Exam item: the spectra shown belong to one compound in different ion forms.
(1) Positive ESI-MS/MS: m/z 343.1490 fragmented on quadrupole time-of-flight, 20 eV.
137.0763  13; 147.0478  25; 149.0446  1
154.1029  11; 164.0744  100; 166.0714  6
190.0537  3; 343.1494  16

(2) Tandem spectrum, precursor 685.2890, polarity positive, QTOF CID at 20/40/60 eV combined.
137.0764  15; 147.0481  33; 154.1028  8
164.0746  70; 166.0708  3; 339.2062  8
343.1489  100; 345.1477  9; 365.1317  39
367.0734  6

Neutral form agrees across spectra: 342.1417 from 343.1490 as [M+H]+, 342.1409 from 685.2890 as [2M+H]+.
Which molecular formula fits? C16H23FN2O3S. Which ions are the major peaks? from the [2M+H]+ precursor, 343.1489 C16H24FN2O3S+; 164.0746 C6H14NO2S+; 154.1028 C9H13FN+; 137.0764 C9H10F+. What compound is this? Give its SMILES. Cc1cc(F)ccc1CCNC(=O)NCC1CCS(=O)(=O)CC1.
